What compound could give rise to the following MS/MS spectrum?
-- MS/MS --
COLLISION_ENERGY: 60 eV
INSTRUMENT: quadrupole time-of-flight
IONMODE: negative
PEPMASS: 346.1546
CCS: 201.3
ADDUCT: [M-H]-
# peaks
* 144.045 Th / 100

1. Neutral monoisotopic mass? 347.1634
2. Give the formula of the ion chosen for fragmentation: C21H20N3O2-
3. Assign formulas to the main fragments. 144.045 C9H6NO-
4. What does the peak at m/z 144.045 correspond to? C9H6NO-
5. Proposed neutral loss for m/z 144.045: C12H14N2O
6. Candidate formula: C21H21N3O2
7. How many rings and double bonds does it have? 13
8. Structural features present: amide, aniline nitrogen, benzene ring, pyridine, piperidine
9. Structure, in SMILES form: O=C(NC1CCCN(c2ccccc2)C1)c1cc2ccccc2c(=O)[nH]1
